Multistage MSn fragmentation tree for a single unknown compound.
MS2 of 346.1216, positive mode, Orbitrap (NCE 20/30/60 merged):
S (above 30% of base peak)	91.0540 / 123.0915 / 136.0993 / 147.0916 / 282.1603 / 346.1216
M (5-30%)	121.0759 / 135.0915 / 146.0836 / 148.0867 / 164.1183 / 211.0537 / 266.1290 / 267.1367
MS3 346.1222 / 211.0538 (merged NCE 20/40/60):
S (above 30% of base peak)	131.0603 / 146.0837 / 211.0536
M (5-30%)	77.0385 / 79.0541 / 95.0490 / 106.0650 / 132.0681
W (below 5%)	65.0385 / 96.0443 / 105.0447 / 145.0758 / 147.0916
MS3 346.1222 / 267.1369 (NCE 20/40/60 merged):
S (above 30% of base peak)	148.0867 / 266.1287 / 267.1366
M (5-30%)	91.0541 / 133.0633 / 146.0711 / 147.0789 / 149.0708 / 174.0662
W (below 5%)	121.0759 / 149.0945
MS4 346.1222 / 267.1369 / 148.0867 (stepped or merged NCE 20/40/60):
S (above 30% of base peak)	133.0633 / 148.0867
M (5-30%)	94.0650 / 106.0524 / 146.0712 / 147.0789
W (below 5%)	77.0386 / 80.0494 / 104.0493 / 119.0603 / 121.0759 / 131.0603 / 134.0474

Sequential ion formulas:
C17H20N3O3S+, minus C8H9NO gives C9H11N2O2S+
C17H20N3O3S+, minus CH3O2S gives C16H17N3O+
- Adduct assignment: [M+H]+
- Neutral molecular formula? C17H19N3O3S
- Please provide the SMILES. Cc1cc2c(cc1NC(=O)Cc1ccccc1)N(C)S(=O)(=O)N2C
